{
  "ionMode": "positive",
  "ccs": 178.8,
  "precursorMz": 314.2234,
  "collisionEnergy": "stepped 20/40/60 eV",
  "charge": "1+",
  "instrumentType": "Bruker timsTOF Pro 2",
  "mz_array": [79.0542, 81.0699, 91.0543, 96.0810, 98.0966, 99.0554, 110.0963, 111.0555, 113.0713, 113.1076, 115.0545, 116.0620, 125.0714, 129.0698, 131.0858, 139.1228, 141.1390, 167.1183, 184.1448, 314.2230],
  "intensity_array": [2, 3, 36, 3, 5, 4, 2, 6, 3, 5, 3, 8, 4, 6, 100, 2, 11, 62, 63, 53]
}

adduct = [M+H]+
neutral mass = 313.2154
precursor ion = C19H28N3O+
fragments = 184.1448 C9H18N3O+, 167.1183 C9H15N2O+, 131.0858 C10H11+
diagnostic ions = 91.0543 = benzyl/tropylium
formula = C19H27N3O
rdbe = 8
groups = tertiary amine, urea, benzene ring, pyrrolidine
smiles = CN1C2CCC1CN(C(=O)NC1CCCc3ccccc31)CC2
